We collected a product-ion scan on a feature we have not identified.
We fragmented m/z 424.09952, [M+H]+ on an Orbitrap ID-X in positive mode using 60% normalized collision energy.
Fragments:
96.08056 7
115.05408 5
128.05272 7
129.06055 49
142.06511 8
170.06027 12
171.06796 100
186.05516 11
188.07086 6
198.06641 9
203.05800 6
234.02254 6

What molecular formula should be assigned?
C18H21N3O5S2
Inferred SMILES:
CC1(C)SCCN(S(=O)(=O)c2ccc(Oc3ccncc3)cc2)C1C(=O)NO
Library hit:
Prinomastat
